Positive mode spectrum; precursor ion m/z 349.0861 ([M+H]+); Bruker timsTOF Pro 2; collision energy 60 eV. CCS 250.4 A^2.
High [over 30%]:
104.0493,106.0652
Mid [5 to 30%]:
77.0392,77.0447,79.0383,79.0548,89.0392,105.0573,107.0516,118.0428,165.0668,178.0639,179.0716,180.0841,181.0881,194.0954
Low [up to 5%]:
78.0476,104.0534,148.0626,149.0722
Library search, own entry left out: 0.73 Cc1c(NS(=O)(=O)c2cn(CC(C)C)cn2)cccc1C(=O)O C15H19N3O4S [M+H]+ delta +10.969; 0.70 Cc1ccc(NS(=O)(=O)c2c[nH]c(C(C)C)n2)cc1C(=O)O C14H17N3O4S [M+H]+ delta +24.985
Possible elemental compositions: C16H16N2O5S (+2.4 ppm), C12H16N2O10 (-4.8 ppm), C10H17N6O4PS (+5.4 ppm); 113 CHNOPSFCl formulas within 10 ppm
Neutral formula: C16H16N2O5S
Assign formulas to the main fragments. 106.0652 C7H8N+, 105.0573 C7H7N+, 104.0493 C7H6N+
SMILES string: Cc1cc(C(N)=O)ccc1NS(=O)(=O)c1ccc(C(=O)O)c(C)c1
